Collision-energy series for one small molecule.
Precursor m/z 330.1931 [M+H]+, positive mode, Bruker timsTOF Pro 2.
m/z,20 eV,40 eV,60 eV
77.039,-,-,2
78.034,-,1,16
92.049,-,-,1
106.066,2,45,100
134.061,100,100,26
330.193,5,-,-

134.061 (C8H8NO+) rules the low-energy spectrum, and 106.066 (C7H8N+) rules the high-energy one.
Annotate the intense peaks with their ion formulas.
134.061 C8H8NO+; 106.066 C7H8N+; 78.034 C5H4N+
Molecular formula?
C17H23N5O2
Candidate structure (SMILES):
CCn1c(C2CCN(C(=O)CCc3ccccn3)CC2)n[nH]c1=O
